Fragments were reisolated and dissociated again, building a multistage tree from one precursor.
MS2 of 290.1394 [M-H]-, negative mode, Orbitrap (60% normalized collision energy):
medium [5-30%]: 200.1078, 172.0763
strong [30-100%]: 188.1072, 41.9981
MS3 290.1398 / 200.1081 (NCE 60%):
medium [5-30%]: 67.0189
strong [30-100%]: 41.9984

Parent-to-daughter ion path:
C16H20NO4-, minus C3H6O3 gives C13H14NO-
1. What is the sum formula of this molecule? C16H21NO4
2. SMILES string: O=C(O)CCN(Cc1ccccc1)C(=O)C1CCOCC1
